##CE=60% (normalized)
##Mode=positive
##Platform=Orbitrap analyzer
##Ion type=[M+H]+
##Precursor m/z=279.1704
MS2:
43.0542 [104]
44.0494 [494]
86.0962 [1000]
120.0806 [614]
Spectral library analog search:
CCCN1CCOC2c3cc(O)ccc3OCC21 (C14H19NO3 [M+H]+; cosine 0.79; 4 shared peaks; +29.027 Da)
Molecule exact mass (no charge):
278.1630
Possible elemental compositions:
C15H22N2O3 (+0.3 ppm), C13H24F2N2S (+1.1 ppm), C8H22N8OS (-2.2 ppm), C10H23ClN6O (+3.4 ppm), C12H23FN2O4 (-3.8 ppm); 6 CHNOPSFCl formulas within 5 ppm
Determine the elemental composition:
C15H22N2O3
Which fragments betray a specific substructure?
120.0806 = phenylalanine immonium, 86.0962 = leucine/isoleucine immonium
Into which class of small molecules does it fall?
Amino acids, peptides, and analogues
Which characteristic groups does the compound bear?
carboxylic acid, amide, primary amine, benzene ring
Give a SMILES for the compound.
C(=O)(NC(Cc1ccccc1)C(=O)O)C(N)CC(C)C
Substance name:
H-leu-phe-oh
